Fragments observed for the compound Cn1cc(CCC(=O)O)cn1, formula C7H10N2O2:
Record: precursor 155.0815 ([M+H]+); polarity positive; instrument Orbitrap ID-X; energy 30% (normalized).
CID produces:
155.0814 12
113.0343 3
109.0758 12
95.0601 100
83.0601 2
69.0444 11
